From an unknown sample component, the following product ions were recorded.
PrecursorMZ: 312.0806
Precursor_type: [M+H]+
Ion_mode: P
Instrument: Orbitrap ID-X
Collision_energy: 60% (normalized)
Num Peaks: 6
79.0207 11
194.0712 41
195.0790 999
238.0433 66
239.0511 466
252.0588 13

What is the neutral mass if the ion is [M+H]+? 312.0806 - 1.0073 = 311.0733 Da.
Taking C16H13N3O2S from the 30 candidates at 5 ppm (+1.5 ppm error, RDBE 12).
Product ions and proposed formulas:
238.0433 C13H8N3S+, loss of C3H6O2
194.0712 C12H8N3+, loss of C4H6O2S
Portions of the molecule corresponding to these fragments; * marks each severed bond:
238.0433 *Sc1cc(C)c(C#N)c2nc3ccccc3n12
194.0712 *c1cc(*)n2c(nc3ccccc32)c1C#N
ID: COC(=O)CSc1cc(C)c(C#N)c2nc3ccccc3n12  FORMULA: C16H13N3O2S
